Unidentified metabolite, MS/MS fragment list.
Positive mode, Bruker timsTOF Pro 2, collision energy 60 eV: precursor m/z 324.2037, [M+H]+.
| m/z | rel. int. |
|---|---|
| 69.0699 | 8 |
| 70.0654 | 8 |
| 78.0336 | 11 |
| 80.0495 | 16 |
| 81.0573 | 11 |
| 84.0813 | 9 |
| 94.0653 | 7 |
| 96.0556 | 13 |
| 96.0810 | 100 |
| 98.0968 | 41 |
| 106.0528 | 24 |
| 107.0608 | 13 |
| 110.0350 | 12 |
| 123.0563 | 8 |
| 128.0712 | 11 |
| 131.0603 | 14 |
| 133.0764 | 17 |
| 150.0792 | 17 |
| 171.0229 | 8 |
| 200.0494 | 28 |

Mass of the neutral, [M+H]+ basis: 324.2037 - 1.0073 = 323.1964 Da
Neutral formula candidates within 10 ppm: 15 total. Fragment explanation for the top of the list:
C15H25N5O3 +2.1 ppm, 90%
C9H26N9O2P +5.3 ppm, 71%
C13H22FN9 -5.6 ppm, 78%
C10H23F2N9O -9.1 ppm, 68%
The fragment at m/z 128.0712 argues against C13H22FN9, since only C15H25N5O3 gives a fit, namely C6H10NO2+.
C15H25N5O3 is favoured by the fragmentation data (+2.1 ppm; RDBE 6).
Fragments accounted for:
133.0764 C8H9N2+, loss of C7H17N3O3
107.0608 C6H7N2+, loss of C9H19N3O3
106.0528 C6H6N2+, loss of C9H20N3O3
98.0968 C6H12N+, loss of C9H14N4O3
96.0810 C6H10N+, loss of C9H16N4O3
96.0556 C4H6N3+, loss of C11H20N2O3
80.0495 C5H6N+, loss of C10H20N4O3
Product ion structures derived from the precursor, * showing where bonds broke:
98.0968 *CN1CCC(*)(C)C1
96.0810 *CN1CCC(*)(C)C1
96.0556 *Cn1[nH]ccc1=N*
80.0495 *N1CCC(*)(C)C1
Identification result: 2-[(3-methyl-1-{[(2-propyl-2,3-dihydro-1H-pyrazol-3-ylidene)carbamoyl]methyl}pyrrolidin-3-yl)amino]acetic acid (C15H25N5O3) with SMILES CCCn1[nH]ccc1=NC(=O)CN1CCC(C)(NCC(=O)O)C1.
